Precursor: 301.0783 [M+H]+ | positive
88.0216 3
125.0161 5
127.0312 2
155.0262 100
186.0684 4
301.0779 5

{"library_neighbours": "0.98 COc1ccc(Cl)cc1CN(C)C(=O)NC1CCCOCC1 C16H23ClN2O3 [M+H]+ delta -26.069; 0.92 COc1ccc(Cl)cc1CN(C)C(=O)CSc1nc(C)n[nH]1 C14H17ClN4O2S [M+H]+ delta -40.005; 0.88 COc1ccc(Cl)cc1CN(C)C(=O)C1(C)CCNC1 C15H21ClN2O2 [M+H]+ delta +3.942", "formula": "C13H17ClN2O2S", "fragments": "186.0684 C9H13ClNO+; 155.0262 C8H8ClO+; 125.0161 C5H5N2S+", "rdbe": "6", "groups": "amide, methoxy, secondary amine, thioether, benzene ring, aryl chloride", "smiles": "COc1ccc(Cl)cc1CN(C)C(=O)C1CSCN1", "instrument": "Bruker timsTOF Pro 2", "collision_energy": "20 eV"}
